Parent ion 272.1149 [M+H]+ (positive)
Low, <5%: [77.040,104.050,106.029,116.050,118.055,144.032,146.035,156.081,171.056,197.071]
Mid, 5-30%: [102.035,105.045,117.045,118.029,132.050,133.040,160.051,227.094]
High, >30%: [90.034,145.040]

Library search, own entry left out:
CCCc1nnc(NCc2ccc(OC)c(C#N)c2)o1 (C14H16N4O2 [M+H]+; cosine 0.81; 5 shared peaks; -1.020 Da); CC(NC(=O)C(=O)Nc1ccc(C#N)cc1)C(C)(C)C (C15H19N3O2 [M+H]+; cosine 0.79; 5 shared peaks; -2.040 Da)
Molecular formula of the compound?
C13H13N5O2
Which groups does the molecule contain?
amide, benzene ring
Tentative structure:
[nH]1nc(C2CC2)nc1-c1ccc(NC(=O)C(N)=O)cc1
Instrument:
Bruker timsTOF Pro 2
Which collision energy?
60 eV
Collision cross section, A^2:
168.4
